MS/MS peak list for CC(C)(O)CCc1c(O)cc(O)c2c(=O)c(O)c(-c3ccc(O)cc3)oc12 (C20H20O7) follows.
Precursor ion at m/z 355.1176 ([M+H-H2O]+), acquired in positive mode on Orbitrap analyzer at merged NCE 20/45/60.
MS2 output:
107.0126 30
121.0282 167
173.0598 127
201.0547 29
229.0499 191
299.0555 999
355.1175 546
